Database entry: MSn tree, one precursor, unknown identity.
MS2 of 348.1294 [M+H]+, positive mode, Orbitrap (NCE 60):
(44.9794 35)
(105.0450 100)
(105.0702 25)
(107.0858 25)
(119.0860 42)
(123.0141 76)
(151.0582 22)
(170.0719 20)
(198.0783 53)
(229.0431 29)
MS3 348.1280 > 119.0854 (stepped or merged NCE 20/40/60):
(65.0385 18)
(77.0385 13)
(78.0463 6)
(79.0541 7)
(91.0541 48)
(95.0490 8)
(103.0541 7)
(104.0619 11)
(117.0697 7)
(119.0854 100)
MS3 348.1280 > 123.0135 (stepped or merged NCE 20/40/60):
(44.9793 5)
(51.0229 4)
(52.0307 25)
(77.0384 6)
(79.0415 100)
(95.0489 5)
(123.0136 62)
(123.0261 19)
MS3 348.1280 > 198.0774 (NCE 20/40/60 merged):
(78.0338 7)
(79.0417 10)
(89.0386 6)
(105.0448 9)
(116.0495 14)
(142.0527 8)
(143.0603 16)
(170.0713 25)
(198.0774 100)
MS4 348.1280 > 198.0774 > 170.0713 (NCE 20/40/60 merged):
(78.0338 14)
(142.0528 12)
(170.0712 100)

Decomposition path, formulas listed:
C19H18N5S+ -(C10H7N5S)-> C9H11+
C19H18N5S+ -(C9H10S)-> C10H8N5+ -(N2)-> C10H8N3+
Formula	C19H17N5S
Smiles	Cc1ccc(C)c(CSc2ccc3nnc(-c4cccnc4)n3n2)c1
